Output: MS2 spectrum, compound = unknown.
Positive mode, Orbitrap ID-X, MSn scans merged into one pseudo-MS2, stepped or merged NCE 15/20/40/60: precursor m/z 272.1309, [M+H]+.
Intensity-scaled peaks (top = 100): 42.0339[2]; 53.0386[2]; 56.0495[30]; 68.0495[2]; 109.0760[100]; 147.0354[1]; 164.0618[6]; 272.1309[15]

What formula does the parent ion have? C14H15FN5+
Interpret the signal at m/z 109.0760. C6H9N2+
From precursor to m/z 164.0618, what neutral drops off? C6H8N2
MolecularFormula: C14H14FN5
RDB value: 10
Substructures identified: benzene ring, pyrazole, pyrimidine, aryl fluoride
Proposed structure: Cc1c(CNc2ncnc3ccc(F)cc23)cnn1C
